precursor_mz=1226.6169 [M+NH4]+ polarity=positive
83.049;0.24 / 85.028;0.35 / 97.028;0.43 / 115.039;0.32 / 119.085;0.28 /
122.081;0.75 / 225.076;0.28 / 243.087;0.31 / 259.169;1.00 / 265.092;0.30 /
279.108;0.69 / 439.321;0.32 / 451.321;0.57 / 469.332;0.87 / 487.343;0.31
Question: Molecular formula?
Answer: C57H92O27
Question: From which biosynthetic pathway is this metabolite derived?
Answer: Terpenoids / Triterpenoids
Question: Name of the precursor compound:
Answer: Butyroside A
Question: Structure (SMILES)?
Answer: CC1OC(OC2C(OC(=O)C34CCC(C)(C)CC3C3=CCC5C6(C)CC(O)C(OC7OC(CO)C(O)C(O)C7O)C(C)(CO)C6C(O)CC5(C)C3(C)CC4)OCC(O)C2O)C(O)C(O)C1OC1OCC(O)C(OC2OCC(O)(CO)C2O)C1O
Question: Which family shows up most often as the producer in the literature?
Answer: Sapotaceae
Question: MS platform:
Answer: Orbitrap ID-X
Question: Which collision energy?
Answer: NCE 15/20/60 merged
